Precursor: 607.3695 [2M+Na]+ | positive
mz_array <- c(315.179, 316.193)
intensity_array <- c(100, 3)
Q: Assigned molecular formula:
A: C15H24N4O2
Q: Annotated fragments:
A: 315.179 C15H24N4NaO2+
Q: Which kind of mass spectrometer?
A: Bruker timsTOF Pro 2
Q: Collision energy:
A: 20 eV
Q: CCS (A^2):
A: 227.7
